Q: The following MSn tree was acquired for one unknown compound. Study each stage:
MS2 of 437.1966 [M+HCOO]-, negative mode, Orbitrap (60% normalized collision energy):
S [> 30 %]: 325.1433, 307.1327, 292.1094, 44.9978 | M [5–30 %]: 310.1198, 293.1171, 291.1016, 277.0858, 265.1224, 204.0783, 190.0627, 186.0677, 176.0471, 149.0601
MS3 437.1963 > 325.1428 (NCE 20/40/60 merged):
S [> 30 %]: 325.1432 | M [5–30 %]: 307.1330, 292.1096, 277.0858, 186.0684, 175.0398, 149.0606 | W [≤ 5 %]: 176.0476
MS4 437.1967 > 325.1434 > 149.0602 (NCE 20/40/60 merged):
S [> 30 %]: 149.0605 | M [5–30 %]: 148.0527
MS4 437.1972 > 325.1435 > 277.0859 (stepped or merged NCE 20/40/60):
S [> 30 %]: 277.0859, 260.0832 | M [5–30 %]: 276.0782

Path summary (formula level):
C23H30FO7- -(C3H9FO3)-> C20H21O4- -(C11H12O2)-> C9H9O2-
C23H30FO7- -(C3H9FO3)-> C20H21O4- -(C2H8O)-> C18H13O3-
FORMULA	C22H29FO5
SMILES	CC1CC2C3CCC4=CC(=O)C=CC4(C)C3(F)C(O)CC2(C)C1(O)C(=O)CO
